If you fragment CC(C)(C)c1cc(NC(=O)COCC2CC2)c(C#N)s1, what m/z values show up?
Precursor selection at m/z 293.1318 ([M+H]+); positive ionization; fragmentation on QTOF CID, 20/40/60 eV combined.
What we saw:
293.1321 (100, C15H21N2O2S+), 181.0798 (91, C9H13N2S+), 235.1267 (48, C13H19N2S+), 239.0855 (38, C11H15N2O2S+), 264.1057 (34, C14H18NO2S+), 125.0175 (29, C5H5N2S+), 183.0226 (19, C7H7N2O2S+), 276.1066 (16, C15H18NO2S+), 166.0569 (11, C8H10N2S+), 191.0649 (10, C10H11N2S+), 236.1249 (8), 193.0800 (7, C10H13N2S+)
CCS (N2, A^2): 175.1
